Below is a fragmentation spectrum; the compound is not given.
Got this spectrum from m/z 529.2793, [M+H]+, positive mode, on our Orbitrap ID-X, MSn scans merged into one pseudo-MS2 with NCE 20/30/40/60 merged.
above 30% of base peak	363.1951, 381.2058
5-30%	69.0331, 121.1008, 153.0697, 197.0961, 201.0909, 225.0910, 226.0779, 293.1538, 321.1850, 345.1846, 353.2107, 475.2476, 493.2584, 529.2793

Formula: C30H40O8
Name: Deacetyl ganoderic acid F
Smiles: CC(CC(=O)CC(C)C1CC(=O)C2(C)C3=C(C(=O)C(O)C12C)C1(C)CCC(=O)C(C)(C)C1CC3=O)C(=O)O
